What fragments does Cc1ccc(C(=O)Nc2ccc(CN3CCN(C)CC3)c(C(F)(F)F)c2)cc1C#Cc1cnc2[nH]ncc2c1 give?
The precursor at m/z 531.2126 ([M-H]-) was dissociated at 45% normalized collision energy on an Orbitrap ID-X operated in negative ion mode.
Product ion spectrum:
- 5-30%: 231.0796; 232.0867; 431.1114
- >30%: 432.1186; 531.2108 [C29H26F3N6O-]
